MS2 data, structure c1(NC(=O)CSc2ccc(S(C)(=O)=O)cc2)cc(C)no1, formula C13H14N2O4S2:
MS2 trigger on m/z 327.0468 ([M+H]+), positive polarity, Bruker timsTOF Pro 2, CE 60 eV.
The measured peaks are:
high (30-100%): 82.0289 [C4H4NO+],99.0558 [C4H7N2O+],121.0110 [C7H5S+],122.0184 [C7H6S+]
mid (5-30%): 78.0462 [C6H6+]
low (0-5%): 77.0395 [C6H5+],110.0184 [C6H6S+],124.0130
